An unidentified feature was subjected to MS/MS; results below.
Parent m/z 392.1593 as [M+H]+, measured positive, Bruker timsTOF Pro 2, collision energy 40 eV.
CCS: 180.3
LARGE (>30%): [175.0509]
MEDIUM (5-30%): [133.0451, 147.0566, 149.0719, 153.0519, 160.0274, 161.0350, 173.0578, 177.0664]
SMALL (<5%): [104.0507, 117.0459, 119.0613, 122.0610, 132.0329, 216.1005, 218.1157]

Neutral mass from [M+H]+: 392.1593 - 1.0073 = 391.1520 Da.
Mass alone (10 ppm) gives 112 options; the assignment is C20H20F3N3O2, error +3.2 ppm, RDBE 11.
Interpreting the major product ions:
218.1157 C11H15F3N+, loss of C9H6N2O2
216.1005 C11H13F3N+, loss of C9H8N2O2
177.0664 C9H9N2O2+, loss of C11H12F3N
175.0509 C9H7N2O2+, loss of C11H14F3N
173.0578 C9H8F3+, loss of C11H13N3O2
161.0350 C8H5N2O2+, loss of C12H16F3N
160.0274 C8H4N2O2+, loss of C12H17F3N
133.0451 C9H6F+, loss of C11H15F2N3O2
Assign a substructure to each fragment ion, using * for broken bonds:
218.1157 *N(CC)CCc1ccc(C(F)(F)F)cc1
216.1005 *N(CC)CCc1ccc(C(F)(F)F)cc1
177.0664 *C(=O)c1cnn2c(OC)cccc12
175.0509 *C(=O)c1cnn2c(OC)cccc12
Answer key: N-ethyl-7-methoxy-N-{2-[4-(trifluoromethyl)phenyl]ethyl}pyrazolo[1,5-a]pyridine-3-carboxamide (C20H20F3N3O2); SMILES CCN(CCc1ccc(C(F)(F)F)cc1)C(=O)c1cnn2c(OC)cccc12
